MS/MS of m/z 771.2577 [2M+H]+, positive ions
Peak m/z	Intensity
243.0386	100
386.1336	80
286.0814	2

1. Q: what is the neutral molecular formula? C17H18F3N3O4
2. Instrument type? Bruker timsTOF Pro 2
3. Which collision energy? stepped 20/40/60 eV
4. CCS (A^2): 263.3
